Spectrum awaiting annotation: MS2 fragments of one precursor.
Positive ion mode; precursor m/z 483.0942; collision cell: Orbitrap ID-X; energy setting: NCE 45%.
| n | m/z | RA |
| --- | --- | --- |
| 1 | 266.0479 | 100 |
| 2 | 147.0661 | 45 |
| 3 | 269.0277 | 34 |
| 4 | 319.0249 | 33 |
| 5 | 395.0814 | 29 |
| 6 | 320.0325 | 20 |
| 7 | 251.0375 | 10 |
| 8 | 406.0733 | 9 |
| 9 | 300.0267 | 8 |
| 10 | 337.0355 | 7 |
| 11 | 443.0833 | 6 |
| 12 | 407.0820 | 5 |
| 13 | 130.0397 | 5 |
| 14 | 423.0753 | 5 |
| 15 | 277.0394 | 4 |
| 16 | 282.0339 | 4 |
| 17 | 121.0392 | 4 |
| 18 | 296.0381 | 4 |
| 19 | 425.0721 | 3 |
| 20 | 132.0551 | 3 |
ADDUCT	[M+H]+
FORMULA	C23H14ClF3N6O
SMILES	c1ccc(Cl)c2nc(-c3ccc[n+]([O-])c3)c(C(Nc3ncnc4cccnc34)C(F)(F)F)cc12
NAME	Seletalisib
